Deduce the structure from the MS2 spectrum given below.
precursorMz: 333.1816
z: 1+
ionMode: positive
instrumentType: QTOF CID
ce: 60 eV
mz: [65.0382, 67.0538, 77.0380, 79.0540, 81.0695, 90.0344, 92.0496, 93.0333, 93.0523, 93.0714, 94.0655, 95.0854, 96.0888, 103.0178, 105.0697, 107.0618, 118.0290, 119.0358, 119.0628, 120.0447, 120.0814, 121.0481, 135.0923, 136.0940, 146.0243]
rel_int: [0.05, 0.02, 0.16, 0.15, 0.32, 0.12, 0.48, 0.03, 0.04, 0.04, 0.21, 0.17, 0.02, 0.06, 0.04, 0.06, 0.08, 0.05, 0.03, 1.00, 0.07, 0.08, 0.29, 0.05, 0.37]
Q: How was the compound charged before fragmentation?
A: [M+H]+
Q: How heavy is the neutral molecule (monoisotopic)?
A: 332.1736
Q: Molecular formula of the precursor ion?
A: C18H25N2O4+
Q: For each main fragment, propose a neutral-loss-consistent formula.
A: 146.0243 C8H4NO2+; 120.0447 C7H6NO+; 92.0496 C6H6N+
Q: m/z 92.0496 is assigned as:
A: C6H6N+
Q: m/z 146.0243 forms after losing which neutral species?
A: C10H21NO2
Q: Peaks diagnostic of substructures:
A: 77.0380 = phenyl
Q: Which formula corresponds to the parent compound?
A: C18H24N2O4
Q: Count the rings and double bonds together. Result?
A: 8
Q: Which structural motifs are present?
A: carboxylic acid, amide, benzene ring
Q: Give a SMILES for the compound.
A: C1(CC(=O)Nc2ccc(C(=O)NCC)cc2)(C(=O)O)CCCCC1
